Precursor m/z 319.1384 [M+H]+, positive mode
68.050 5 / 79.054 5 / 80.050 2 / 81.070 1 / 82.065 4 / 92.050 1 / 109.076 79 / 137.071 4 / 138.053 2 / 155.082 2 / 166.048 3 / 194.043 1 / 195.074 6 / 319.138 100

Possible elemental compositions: C8H23FN6O2S2 (+1.0 ppm), C13H17F3N4O2 (+2.4 ppm), C13H26ClF2O2P (-5.0 ppm), C10H21F3N4O2S (-8.2 ppm), C12H19FN4O5 (-8.9 ppm); 44 CHNOPSFCl formulas within 10 ppm
Give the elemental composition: C13H17F3N4O2
Parent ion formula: C13H18F3N4O2+
Major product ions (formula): 195.074 C7H10F3N2O+, 166.048 C6H7F3NO+, 137.071 C7H9N2O+, 109.076 C6H9N2+, 82.065 C5H8N+, 68.050 C4H6N+
Groups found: amide, pyrrolidine, pyrazole, trifluoromethyl
Which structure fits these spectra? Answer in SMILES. O=C(Cn1nc(C)cc1C)N1CC(C(N)=O)C(C(F)(F)F)C1
Instrument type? Bruker timsTOF Pro 2
Energy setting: 20/40/60 eV combined
CCS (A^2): 163.3
